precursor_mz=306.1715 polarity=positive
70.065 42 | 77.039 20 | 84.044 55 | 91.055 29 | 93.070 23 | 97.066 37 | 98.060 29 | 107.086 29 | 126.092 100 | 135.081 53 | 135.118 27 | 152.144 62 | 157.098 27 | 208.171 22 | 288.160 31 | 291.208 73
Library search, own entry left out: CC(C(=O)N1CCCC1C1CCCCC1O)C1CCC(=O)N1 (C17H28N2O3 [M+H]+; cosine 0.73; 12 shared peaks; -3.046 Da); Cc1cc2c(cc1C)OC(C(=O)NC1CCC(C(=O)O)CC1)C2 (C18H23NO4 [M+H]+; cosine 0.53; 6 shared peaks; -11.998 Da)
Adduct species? [M+H]+
What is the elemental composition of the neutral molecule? C17H23NO4
Neutral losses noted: H2O (water) to 288.160
Deduced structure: CC(Oc1cccc(CO)c1)C(=O)N1CC2(CCCOC2)C1
State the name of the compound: 2-[3-(hydroxymethyl)phenoxy]-1-{6-oxa-2-azaspiro[3.5]nonan-2-yl}propan-1-one
Instrument: Bruker timsTOF Pro 2
Collision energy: stepped 20/40/60 eV
Collision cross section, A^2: 174.9
